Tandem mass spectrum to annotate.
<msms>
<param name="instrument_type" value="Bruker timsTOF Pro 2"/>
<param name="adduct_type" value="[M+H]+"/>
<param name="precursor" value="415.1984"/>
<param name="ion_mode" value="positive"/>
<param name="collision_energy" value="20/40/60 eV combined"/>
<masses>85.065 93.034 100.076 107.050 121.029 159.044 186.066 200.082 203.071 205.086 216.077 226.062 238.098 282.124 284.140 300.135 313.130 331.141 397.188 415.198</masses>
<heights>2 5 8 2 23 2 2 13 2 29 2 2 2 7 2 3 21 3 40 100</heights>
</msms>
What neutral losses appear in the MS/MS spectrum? H2O (water) to 397.188. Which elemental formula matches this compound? C21H26N4O5. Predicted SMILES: N1(C(=O)Cn2ccc(NC(=O)c3cccc(OCC4CCCO4)c3)n2)CCOCC1. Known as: N-{1-[2-(morpholin-4-yl)-2-oxoethyl]-1H-pyrazol-3-yl}-3-[(oxolan-2-yl)methoxy]benzamide.
